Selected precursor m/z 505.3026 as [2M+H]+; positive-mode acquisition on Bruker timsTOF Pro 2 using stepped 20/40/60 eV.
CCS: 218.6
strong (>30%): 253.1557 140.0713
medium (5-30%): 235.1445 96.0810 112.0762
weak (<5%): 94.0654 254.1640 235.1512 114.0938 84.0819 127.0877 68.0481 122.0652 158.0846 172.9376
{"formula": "C13H20N2O3", "fragments": "253.1557 C13H21N2O3+, 235.1445 C13H19N2O2+, 140.0713 C7H10NO2+, 112.0762 C6H10NO+, 96.0810 C6H10N+", "smiles": "CN1CCC(C(=O)N2CC(O)(C3CC3)C2)CC1=O"}
